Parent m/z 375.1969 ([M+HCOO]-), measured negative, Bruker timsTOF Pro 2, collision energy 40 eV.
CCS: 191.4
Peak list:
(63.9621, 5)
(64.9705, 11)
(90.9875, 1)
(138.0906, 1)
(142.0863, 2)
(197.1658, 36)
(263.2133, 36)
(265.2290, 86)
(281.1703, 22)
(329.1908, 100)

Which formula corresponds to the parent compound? C16H30N2O3S. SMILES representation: CC(NC1CC(C)(C)CC1C)C(=O)NCC1CCS(=O)(=O)C1.
